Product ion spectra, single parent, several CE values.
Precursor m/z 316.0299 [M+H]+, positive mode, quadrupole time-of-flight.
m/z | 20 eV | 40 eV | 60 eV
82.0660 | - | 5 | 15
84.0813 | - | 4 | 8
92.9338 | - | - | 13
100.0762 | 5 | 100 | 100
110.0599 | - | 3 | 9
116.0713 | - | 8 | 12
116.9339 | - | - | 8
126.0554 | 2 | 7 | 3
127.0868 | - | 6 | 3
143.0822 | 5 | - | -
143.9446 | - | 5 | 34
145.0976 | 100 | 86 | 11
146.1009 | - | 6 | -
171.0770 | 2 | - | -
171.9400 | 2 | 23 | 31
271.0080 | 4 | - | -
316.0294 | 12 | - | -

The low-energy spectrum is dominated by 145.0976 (C6H13N2O2+), the high-energy spectrum by 100.0762 (C5H10NO+).
Question: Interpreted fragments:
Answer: 171.9400 C5H3BrNO+, 145.0976 C6H13N2O2+, 143.9446 C4H3BrN+, 116.0713 C5H10NO2+, 100.0762 C5H10NO+, 82.0660 C5H8N+
Question: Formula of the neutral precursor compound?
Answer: C11H14BrN3O3
Question: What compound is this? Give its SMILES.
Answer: NC(=O)C1(O)CCCN(C(=O)c2cc(Br)c[nH]2)C1
